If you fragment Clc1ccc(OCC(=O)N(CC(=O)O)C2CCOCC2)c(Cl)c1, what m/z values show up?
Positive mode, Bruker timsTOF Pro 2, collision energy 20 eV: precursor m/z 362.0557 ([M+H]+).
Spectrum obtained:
85.065 = 16 (C5H9O+), 174.972 = 8 (C7H5Cl2O+), 203.999 = 7 (C8H8Cl2NO+), 231.993 = 90 (C9H8Cl2NO2+), 259.989 = 27 (C10H8Cl2NO3+), 277.999 = 100 (C10H10Cl2NO4+), 362.056 = 12 (C15H18Cl2NO5+)
CCS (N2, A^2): 182.6
